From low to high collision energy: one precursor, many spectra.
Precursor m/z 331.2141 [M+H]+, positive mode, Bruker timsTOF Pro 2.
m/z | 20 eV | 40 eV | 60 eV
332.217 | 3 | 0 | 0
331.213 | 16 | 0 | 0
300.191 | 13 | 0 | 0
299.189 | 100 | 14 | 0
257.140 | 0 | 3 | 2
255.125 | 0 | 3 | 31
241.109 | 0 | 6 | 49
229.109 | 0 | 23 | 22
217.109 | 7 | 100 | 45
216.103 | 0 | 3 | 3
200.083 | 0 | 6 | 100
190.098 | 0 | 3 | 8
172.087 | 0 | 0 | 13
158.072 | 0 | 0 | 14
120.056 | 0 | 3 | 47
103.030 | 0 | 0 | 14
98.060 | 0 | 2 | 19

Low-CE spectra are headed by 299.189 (C17H23N4O+); high-CE spectra are headed by 200.083 (C11H10N3O+).
- Base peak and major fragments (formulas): 299.189 C17H23N4O+; 255.125 C14H15N4O+; 241.109 C13H13N4O+; 229.109 C12H13N4O+; 217.109 C11H13N4O+; 200.083 C11H10N3O+; 172.087 C10H10N3+; 158.072 C9H8N3+
- Formula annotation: C18H26N4O2
- What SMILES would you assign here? CCC(CC)(CNc1ccc(-c2nc(C)c(C)c(=O)[nH]2)cn1)OC
